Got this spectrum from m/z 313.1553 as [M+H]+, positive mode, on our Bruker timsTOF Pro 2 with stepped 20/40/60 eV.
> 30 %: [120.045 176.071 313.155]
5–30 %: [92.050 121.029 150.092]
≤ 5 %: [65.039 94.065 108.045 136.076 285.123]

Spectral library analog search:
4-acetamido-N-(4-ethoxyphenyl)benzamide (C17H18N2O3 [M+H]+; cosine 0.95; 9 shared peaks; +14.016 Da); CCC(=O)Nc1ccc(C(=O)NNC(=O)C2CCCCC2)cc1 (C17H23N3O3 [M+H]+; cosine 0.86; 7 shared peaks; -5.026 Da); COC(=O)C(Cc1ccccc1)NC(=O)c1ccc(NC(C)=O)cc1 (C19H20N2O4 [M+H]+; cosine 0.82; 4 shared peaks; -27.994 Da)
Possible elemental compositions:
C18H20N2O3 (+2.0 ppm), C14H24F3O2P (+4.6 ppm), C10H25ClN6OS (-6.0 ppm); 37 CHNOPSFCl formulas within 10 ppm
Elemental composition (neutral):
C18H20N2O3
Note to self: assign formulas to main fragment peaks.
176.071 C10H10NO2+, 120.045 C7H6NO+, 92.050 C6H6N+
Enter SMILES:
CCOc1ccc(NC(=O)c2ccc(NC(=O)CC)cc2)cc1
